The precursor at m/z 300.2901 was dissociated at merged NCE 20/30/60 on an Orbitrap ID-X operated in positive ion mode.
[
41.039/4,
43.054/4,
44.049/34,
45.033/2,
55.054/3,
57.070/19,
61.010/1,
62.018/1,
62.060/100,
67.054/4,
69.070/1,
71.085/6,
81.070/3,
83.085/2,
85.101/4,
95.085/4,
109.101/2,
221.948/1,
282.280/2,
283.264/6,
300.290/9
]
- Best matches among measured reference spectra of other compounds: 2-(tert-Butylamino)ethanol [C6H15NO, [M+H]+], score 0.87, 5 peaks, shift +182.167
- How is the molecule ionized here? [M+H]+
- Neutral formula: C18H37NO2
- Assign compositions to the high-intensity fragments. 283.264 C18H35O2+, 71.085 C5H11+, 62.060 C2H8NO+, 57.070 C4H9+, 44.049 C2H6N+
- Which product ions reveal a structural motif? 57.070 = butyl cation
- Compute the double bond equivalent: 1
- Likely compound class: Carboximidic acids
- npclassifier: Fatty acids; Fatty amides; N-acyl ethanolamines (endocannabinoids)
- SMILES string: CCCCCCCCCCCCCCCC(=O)NCCO
- Known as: Palmitoylethanolamide
- Which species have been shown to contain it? Caenorhabditis elegans
